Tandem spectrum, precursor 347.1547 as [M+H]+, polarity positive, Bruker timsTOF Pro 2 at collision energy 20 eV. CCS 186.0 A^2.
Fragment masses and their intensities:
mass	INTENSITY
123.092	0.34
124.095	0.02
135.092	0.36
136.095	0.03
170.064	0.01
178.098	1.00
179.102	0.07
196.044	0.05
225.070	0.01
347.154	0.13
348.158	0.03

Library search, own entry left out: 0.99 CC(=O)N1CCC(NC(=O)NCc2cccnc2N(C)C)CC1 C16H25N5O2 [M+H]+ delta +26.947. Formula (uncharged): C17H22N4O2S. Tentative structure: CN(C)c1ncccc1CNC(=O)N1CCOC(c2ccsc2)C1.
